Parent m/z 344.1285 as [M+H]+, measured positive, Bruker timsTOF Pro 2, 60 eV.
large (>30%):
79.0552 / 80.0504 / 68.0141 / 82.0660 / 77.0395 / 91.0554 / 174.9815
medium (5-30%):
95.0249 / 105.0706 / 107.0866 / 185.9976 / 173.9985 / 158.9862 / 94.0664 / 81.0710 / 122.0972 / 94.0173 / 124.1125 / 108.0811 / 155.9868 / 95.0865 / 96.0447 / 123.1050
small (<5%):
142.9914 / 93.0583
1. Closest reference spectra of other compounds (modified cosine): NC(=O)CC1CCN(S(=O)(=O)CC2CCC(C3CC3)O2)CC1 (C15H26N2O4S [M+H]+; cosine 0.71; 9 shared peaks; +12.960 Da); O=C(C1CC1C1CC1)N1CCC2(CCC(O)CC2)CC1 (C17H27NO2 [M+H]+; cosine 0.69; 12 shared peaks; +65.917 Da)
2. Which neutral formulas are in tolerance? C20H19F2NS (+1.7 ppm), C14H21N3O5S (+3.0 ppm), C12H18FN7O2S (-4.2 ppm), C15H14FN7O2 (+5.6 ppm); 67 CHNOPSFCl formulas within 10 ppm
3. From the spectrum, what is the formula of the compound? C14H21N3O5S
4. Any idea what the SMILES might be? CCOC(=O)c1cn[nH]c1S(=O)(=O)N1CCC2CCC(O)C1C2
5. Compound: ethyl 5-({8-hydroxy-2-azabicyclo[3.3.1]nonan-2-yl}sulfonyl)-1H-pyrazole-4-carboxylate
